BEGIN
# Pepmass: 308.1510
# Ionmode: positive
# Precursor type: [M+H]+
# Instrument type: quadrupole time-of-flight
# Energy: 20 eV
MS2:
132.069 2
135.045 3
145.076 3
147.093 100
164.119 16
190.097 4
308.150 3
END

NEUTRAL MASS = 307.1433
PRECURSOR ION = C17H18N5O+
FRAGMENTS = 190.097 C10H12N3O+; 164.119 C9H14N3+; 147.093 C9H11N2+
FORMULA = C17H17N5O
RDBE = 12
GROUPS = nitrile, urea, benzene ring, pyrimidine
SMILES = c1cc(C#N)ccc1NC(=O)NC(c1nccc(C)n1)C1CC1
NAME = 1-(4-cyanophenyl)-3-[cyclopropyl(4-methylpyrimidin-2-yl)methyl]urea
